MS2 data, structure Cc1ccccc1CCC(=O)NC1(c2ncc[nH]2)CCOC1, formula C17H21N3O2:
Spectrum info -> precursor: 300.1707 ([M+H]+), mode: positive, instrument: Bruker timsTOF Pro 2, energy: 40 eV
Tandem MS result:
mz_array = np.array([81.045,95.061,105.071,107.061,108.069,109.040,109.077,119.061,119.086,137.072])
intensity_array = np.array([29,54,225,46,59,77,417,64,202,999])
ann = ["C4H5N2+","C5H7N2+","C8H9+","C6H7N2+","C6H8N2+","C5H5N2O+","C6H9N2+","C7H7N2+","C9H11+","C7H9N2O+"]
